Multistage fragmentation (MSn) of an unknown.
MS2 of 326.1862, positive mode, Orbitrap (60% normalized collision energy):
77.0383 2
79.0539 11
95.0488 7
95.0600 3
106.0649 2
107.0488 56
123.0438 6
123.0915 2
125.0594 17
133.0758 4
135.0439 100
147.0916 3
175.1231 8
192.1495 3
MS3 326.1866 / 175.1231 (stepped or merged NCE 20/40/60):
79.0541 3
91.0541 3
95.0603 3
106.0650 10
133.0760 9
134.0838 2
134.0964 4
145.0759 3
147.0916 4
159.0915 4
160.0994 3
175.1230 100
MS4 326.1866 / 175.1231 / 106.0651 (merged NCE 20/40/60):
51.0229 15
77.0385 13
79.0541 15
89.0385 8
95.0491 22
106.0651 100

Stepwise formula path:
C19H24N3O2+, minus C8H9NO2 gives C11H15N2+, minus C4H7N gives C7H8N+
Q: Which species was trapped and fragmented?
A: [M+H]+
Q: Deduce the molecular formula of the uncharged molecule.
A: C19H23N3O2
Q: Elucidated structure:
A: Cc1ccc(O)cc1C(=O)N1CCCC2c3ncn(C)c3CCC21
